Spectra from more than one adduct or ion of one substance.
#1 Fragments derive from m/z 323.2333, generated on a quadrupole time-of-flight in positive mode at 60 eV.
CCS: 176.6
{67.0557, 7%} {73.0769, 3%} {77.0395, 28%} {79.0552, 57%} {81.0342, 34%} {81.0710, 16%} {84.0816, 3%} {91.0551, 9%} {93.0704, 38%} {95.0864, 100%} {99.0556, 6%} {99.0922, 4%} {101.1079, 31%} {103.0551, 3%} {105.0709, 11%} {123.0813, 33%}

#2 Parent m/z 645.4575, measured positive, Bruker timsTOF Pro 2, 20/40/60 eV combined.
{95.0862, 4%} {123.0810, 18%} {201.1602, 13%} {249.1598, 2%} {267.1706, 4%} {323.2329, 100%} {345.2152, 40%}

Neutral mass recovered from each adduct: 322.2260 from 323.2333 as [M+H]+, 322.2251 from 645.4575 as [2M+H]+.
Assigned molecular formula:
C18H30N2O3
Fragmentation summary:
from the [M+H]+ precursor, 123.0813 C8H11O+; 95.0864 C7H11+; 93.0704 C7H9+; 81.0342 C5H5O+; 79.0552 C6H7+
Suggested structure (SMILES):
C(C)(C)COC(=O)N1CCCN(C(=O)C2C3CCCCC32)CC1
Common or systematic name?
2-methylpropyl 4-{bicyclo[4.1.0]heptane-7-carbonyl}-1,4-diazepane-1-carboxylate
